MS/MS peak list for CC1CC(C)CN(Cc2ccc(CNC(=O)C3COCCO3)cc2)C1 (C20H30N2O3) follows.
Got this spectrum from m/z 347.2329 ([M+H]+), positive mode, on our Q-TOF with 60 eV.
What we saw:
# Mass	Height	Annotation
73.029	141	C3H5O2+
77.038	187	C6H5+
87.044	428	C4H7O2+
91.055	1000	C7H7+
93.070	576	C7H9+
103.055	101	C8H7+
115.055	147	C9H7+
117.070	89	C9H9+
118.065	216	C8H8N+
119.073	596	C8H9N+
120.081	567	C8H10N+
127.055	61	C10H7+
144.081	100	C10H10N+
160.077	59	C10H10NO+
CCS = 194.3
